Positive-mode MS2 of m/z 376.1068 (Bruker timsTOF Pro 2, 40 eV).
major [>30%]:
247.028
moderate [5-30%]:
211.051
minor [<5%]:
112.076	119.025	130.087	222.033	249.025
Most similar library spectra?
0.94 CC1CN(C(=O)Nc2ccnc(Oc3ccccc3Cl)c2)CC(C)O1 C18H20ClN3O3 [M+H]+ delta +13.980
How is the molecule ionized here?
[M+H]+
What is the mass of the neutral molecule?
375.0986
Formulas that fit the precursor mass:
C14H19FN3O6P (-0.1 ppm), C11H18ClN9O2S (+0.7 ppm), C15H21NO8S (+2.0 ppm), C18H18ClN3O4 (+2.5 ppm), C11H23ClN3O7P (+8.8 ppm); 123 CHNOPSFCl formulas within 10 ppm
Based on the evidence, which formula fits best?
C18H18ClN3O4
Assign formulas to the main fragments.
247.028 C12H8ClN2O2+, 211.051 C12H7N2O2+, 119.025 C6H3N2O+
Precursor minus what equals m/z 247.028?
C6H11NO2
Elucidated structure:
O=C(O)C1CCN(C(=O)Nc2ccnc(Oc3ccccc3Cl)c2)CC1
Compound:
1-{[2-(2-chlorophenoxy)pyridin-4-yl]carbamoyl}piperidine-4-carboxylic acid
